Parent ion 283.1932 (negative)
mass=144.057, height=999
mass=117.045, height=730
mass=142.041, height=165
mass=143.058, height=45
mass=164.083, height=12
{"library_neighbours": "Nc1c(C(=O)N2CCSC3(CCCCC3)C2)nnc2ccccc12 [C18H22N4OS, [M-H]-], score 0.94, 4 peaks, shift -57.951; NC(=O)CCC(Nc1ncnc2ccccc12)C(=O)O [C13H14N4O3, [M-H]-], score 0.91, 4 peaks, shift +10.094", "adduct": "[M-H]-", "formula": "C17H24N4", "fragments": "144.057 C8H6N3-; 142.041 C8H4N3-", "groups": "secondary amine; benzene ring; piperidine; pyrimidine", "smiles": "C1(Nc2ncnc3ccccc23)CC(C)(C)NC(C)(C)C1", "instrument": "Bruker timsTOF Pro 2", "collision_energy": "60 eV", "ccs": "175.7"}
